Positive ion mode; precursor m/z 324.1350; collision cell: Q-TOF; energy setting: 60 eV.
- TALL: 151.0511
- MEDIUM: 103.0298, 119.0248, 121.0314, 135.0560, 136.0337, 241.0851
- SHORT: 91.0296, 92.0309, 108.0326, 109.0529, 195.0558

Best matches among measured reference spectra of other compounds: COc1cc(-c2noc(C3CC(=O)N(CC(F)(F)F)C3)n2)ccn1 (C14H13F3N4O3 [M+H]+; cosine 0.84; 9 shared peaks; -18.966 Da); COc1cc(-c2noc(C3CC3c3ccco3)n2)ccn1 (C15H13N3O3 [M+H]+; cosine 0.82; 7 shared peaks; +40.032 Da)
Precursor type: [M+H]+
Formulas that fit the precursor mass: C18H17N3O3 (+2.3 ppm), C18H17F4N (-6.2 ppm), C8H18ClF4N7 (+8.9 ppm); 43 CHNOPSFCl formulas within 10 ppm
Molecular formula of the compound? C18H17N3O3
Annotate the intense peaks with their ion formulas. 195.0558 C12H7N2O+, 135.0560 C7H7N2O+, 109.0529 C6H7NO+
Write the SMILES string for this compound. COc1cc(-c2noc(-c3ccccc3OCC3CC3)n2)ccn1
